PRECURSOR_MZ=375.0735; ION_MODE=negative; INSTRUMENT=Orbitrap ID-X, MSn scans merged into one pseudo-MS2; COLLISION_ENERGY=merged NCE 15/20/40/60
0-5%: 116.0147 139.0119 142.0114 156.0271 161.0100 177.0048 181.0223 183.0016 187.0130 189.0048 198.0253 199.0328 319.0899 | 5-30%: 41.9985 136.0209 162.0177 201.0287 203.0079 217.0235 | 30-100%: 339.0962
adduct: [M+Cl]-
formula: C16H15F3N2O3
groups: amide; alcohol; benzene ring; pyridine; trifluoromethyl
smiles: CC(O)(CNC(=O)c1c[nH]c(=O)c(C(F)(F)F)c1)c1ccccc1
